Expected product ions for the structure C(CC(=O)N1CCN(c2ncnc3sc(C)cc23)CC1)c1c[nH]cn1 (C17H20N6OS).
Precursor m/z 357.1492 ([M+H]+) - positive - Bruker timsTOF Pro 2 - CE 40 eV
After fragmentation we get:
81.046 55
95.061 28
123.056 100
124.020 3
166.043 6
192.059 29
235.101 52
